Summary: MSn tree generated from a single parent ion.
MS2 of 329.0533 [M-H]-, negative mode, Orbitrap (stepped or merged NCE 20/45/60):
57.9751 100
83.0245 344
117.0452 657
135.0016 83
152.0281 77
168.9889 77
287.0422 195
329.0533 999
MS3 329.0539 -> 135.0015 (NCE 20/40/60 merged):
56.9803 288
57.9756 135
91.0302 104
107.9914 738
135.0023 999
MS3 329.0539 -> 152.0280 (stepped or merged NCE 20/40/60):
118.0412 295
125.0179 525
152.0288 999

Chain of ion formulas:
C15H13N4OS2- -(C9H10N2OS)-> C6H3N2S-
Formula: C15H14N4OS2
Smiles: CC(=O)Nc1nc(C)c(-c2csc(Nc3ccccc3)n2)s1
